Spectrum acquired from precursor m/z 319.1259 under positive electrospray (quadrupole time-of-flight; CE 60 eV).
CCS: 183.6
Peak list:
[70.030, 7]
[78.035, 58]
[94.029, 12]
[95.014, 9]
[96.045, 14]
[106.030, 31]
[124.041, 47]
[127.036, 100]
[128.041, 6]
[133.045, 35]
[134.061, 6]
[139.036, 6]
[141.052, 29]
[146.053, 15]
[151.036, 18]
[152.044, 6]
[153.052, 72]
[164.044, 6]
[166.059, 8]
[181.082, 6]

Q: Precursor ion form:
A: [M+H]+
Q: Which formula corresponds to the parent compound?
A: C17H16F2N2O2
Q: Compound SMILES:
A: O=C(c1ccc(O)nc1)N1CCC(c2ccc(F)c(F)c2)CC1
Q: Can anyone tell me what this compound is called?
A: 5-[4-(3,4-difluorophenyl)piperidine-1-carbonyl]pyridin-2-ol
